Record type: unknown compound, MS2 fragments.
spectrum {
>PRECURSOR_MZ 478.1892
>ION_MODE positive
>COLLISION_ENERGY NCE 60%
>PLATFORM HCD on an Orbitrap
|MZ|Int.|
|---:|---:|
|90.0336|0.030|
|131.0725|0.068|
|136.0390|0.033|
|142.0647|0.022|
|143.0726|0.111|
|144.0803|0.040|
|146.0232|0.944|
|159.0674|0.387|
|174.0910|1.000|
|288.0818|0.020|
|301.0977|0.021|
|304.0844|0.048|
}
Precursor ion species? [M+H]+
Neutral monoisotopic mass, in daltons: 477.1835
Which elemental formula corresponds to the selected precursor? C25H28N5O3S+
Note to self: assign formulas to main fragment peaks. 174.0910 C11H12NO+; 146.0232 C8H4NO2+; 144.0803 C10H10N+; 143.0726 C10H9N+; 131.0725 C9H9N+
Formula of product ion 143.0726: C10H9N+
What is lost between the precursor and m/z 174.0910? C14H16N4O2S
Formula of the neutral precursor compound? C25H27N5O3S
How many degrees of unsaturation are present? 15
Functional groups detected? amide; methoxy; benzene ring; indole
Resolved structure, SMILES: c1cc(OC)cc2c(CCNC(=O)c3cccc(NC(=O)c4nnc(CC(C)C)s4)c3)c[nH]c12
Record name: N-(3-{[2-(5-METHOXY-1H-INDOL-3-YL)ETHYL]CARBAMOYL}PHENYL)-5-(2-METHYLPROPYL)-1,3,4-THIADIAZOLE-2-CARBOXAMIDE
